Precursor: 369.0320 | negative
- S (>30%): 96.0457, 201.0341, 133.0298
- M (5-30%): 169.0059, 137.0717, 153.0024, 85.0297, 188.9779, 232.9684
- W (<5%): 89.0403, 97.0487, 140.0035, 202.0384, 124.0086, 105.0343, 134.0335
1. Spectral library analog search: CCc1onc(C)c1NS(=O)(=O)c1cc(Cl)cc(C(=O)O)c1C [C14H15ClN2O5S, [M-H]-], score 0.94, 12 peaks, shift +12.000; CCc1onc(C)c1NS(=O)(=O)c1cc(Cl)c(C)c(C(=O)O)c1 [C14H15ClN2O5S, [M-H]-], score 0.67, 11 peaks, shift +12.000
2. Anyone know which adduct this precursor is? [M-H]-
3. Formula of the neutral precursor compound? C15H15ClN2O5S
4. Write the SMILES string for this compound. Cc1noc(C2CC2)c1NS(=O)(=O)c1cc(Cl)cc(C(=O)O)c1C
5. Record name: 5-chloro-3-[(5-cyclopropyl-3-methyl-1,2-oxazol-4-yl)sulfamoyl]-2-methylbenzoic acid
6. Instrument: Bruker timsTOF Pro 2
7. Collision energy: 40 eV
8. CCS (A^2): 175.5
